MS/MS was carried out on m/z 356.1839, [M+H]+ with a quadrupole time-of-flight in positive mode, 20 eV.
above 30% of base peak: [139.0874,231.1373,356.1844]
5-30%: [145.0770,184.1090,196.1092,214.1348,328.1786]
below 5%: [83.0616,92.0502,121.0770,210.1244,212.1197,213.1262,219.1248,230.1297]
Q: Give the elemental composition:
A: C17H21N7O2
Q: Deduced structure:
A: Cn1cc(OC2CN(Cc3cn(Cc4cccnc4)nn3)CC2O)cn1
